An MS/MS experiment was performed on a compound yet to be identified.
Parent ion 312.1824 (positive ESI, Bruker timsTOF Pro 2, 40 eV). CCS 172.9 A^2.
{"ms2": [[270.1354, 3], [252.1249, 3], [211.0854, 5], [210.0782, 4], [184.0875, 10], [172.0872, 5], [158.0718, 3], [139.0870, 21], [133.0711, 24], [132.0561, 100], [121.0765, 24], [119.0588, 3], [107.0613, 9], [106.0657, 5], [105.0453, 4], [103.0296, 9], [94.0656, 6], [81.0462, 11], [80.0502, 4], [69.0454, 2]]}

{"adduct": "[M+H]+", "formula": "C17H21N5O", "groups": "alcohol, aniline nitrogen, nitrile, pyridine, pyrrolidine, pyrazole", "smiles": "c1ccc(N2CC(CO)C(c3cnn(C(C)C)c3)C2)nc1C#N"}
